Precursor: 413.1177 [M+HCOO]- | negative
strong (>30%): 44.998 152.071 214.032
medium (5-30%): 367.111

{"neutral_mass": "368.1195", "formula": "C20H20N2O3S", "fragments": "367.111 C20H19N2O3S-", "neutral_losses": "CH2O2 (formic acid from the adduct) to 367.111", "rdbe": "12", "smiles": "COc1cc(NC(=O)NCc2ccccc2-c2ccsc2)cc(OC)c1", "instrument": "Orbitrap ID-X", "collision_energy": "NCE 20"}
